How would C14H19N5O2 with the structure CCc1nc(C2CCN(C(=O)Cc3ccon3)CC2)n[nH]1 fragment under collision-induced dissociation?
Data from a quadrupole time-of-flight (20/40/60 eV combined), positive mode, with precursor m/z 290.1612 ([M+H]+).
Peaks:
181.146 100
290.162 51
179.130 22
164.119 14
110.024 7
124.088 6
138.103 5
136.088 4
82.066 4
98.072 4
